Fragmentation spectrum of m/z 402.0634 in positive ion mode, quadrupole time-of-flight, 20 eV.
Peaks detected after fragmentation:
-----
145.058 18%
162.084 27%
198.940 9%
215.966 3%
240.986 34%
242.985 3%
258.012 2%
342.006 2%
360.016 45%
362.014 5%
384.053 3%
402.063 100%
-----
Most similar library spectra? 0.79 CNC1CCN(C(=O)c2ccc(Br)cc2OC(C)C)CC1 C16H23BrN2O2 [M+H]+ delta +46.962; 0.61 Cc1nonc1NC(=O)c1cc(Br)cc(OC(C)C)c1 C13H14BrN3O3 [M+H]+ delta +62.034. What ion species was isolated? [M+H]+. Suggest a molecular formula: C16H18BrF2N3O2. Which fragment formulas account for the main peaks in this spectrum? 384.053 C16H17BrF2N3O+; 360.016 C13H13BrF2N3O2+; 240.986 C10H10BrO2+; 215.966 C7H7BrNO2+; 198.940 C7H4BrO2+; 162.084 C6H10F2N3+; 145.058 C6H7F2N2+. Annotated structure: CC(C)Oc1cc(Br)ccc1C(=O)NCCc1nccn1C(F)F. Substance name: 4-bromo-N-{2-[1-(difluoromethyl)-1H-imidazol-2-yl]ethyl}-2-(propan-2-yloxy)benzamide.
